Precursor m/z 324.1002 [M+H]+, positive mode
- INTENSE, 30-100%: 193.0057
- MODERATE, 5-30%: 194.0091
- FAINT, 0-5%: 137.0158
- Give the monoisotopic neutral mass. 323.0924
- Candidate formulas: C16H18ClNO4 (+1.5 ppm), C20H12F3N (+2.3 ppm), C11H18ClF4NO3 (+5.5 ppm); 64 CHNOPSFCl formulas within 10 ppm
- Formula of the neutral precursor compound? C16H18ClNO4
- Exercise: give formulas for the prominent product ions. 193.0057 C10H6ClO2+
- Name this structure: propan-2-yl 3-[(5-chloro-3-methyl-1-benzofuran-2-yl)formamido]propanoate
- Structure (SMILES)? C(=O)(CCNC(=O)c1oc2ccc(Cl)cc2c1C)OC(C)C
- Instrument: Bruker timsTOF Pro 2
- Collision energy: 40 eV
- CCS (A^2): 178.8
